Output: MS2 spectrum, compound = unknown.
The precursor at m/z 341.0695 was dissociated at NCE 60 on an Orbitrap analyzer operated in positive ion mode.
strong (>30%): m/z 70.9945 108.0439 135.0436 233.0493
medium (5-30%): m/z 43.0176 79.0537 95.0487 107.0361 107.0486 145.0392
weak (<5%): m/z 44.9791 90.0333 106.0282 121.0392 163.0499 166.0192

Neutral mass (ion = [M+H]+): 341.0695 - 1.0073 = 340.0622 Da.
Got 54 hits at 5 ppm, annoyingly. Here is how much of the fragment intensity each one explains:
C11H13ClN8OS +0.2 ppm, 100%
C10H13N8O2PS +0.7 ppm, 100%
C16H12N4O3S -2.3 ppm, 100%
Tie-break: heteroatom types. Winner C16H12N4O3S (-2.3 ppm, RDBE 13); runner-up C11H13ClN8OS needs more element kinds.
Subformula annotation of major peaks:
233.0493 C10H9N4OS+, loss of C6H4O2
135.0436 C8H7O2+, loss of C8H6N4OS
107.0486 C7H7O+, loss of C9H6N4O2S
79.0537 C6H7+, loss of C10H6N4O3S
43.0176 C2H3O+, loss of C14H10N4O2S
Likely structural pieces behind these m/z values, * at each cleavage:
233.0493 *CC(*)c1nn2c(-c3ccoc3C)nnc2s1
135.0436 *C1COc2ccccc2O1
107.0486 *COc1ccccc1*
79.0537 *c1ccccc1*
Result: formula C16H12N4O3S, SMILES Cc1occc1-c1nnc2sc(C3COc4ccccc4O3)nn12
